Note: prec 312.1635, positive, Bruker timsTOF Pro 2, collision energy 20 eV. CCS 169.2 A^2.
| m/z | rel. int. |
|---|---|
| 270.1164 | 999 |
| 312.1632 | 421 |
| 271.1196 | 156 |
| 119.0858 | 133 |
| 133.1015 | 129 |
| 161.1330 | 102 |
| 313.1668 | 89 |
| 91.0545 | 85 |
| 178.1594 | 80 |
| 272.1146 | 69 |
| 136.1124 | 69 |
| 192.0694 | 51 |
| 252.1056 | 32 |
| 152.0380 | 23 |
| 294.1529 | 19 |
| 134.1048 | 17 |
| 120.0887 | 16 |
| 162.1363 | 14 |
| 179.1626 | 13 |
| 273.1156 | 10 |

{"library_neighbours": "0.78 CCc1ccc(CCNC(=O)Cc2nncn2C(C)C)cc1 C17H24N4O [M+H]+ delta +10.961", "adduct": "[M+H]+", "neutral_mass": "311.1555", "candidate_formulas": "C16H25NO3S (+2.3 ppm), C13H24ClF2N3O (-4.4 ppm), C9H19F6N5 (+5.7 ppm), C9H22FN7O2S (+7.2 ppm), C11H23F2N5OS (-9.4 ppm); 23 CHNOPSFCl formulas within 10 ppm", "formula": "C16H25NO3S", "smiles": "CCS(=O)(=O)CC(=O)NCCCc1ccc(C(C)C)cc1"}
